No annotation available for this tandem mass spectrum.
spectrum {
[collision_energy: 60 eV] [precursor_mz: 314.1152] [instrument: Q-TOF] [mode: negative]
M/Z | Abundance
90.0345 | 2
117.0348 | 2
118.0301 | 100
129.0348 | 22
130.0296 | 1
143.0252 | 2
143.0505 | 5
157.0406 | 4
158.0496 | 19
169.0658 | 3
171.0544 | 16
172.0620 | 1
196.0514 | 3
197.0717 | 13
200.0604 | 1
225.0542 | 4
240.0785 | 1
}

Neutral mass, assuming [M-H]-: 314.1152 + 1.0073 = 315.1225 Da.
A 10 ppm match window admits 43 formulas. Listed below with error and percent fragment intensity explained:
C9H17N9O2S -0.4 ppm, 98%
C16H17N3O4 +1.8 ppm, 100%
C10H18N7O3P +5.1 ppm, 100%
C14H14FN7O -6.1 ppm, 99%
C9H14FN9O3 +6.7 ppm, 100%
Candidate C16H17N3O4 preferred (+1.8 ppm, RDBE 10); candidates such as C10H18N7O3P achieve the same coverage only with more heteroatom kinds.
Fragment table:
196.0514 C11H6N3O-, loss of C5H10O3
171.0544 C10H7N2O-, loss of C6H9NO3
158.0496 C9H6N2O-, loss of C7H10NO3
157.0406 C9H5N2O-, loss of C7H11NO3
ID: COc1ccc(-c2cc(C(=O)N(CC(=O)O)C3CC3)[nH]n2)cc1  FORMULA: C16H17N3O4
